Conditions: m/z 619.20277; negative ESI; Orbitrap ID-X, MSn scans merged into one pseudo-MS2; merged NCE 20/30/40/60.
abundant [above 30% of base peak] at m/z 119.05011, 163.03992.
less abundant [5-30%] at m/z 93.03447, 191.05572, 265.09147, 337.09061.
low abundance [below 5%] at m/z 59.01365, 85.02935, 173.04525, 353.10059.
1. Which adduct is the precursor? [M-H]-
2. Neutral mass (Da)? 620.2105
3. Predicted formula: C30H36O14
4. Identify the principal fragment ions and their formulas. 191.05572 C7H11O6-, 163.03992 C9H7O3-, 119.05011 C8H7O-
5. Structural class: 2-arylbenzofuran flavonoids
6. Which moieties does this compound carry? carboxylic acid; ester; phenol; alcohol; methoxy; glycoside; benzene ring
7. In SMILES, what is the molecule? COc1cc(C2Oc3c(OC)cc(C=CC(=O)OCC4OC(OC(C)(C)C(=O)O)C(O)C(O)C4O)cc3C2CO)ccc1O
